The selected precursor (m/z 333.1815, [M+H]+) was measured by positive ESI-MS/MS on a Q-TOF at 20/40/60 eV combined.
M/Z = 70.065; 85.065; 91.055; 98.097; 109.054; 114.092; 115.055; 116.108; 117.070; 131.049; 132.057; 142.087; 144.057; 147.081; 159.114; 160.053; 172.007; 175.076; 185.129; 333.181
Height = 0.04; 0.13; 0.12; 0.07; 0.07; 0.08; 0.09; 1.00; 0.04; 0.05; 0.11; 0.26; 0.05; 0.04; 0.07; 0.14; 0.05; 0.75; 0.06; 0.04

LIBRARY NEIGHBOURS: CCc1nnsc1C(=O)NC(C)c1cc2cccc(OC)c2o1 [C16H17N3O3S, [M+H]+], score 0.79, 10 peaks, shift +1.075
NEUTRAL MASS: 332.1736
CANDIDATE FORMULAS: C18H24N2O4 (+1.9 ppm), C15H28N2O4S (-8.3 ppm), C15H25F5O2 (-9.8 ppm); 35 CHNOPSFCl formulas within 10 ppm
FORMULA: C18H24N2O4
SMILES: COc1cccc2cc(C(C)NC(=O)N(C)CC3CCCO3)oc12
NAME: 3-[1-(7-methoxy-1-benzofuran-2-yl)ethyl]-1-methyl-1-[(oxolan-2-yl)methyl]urea
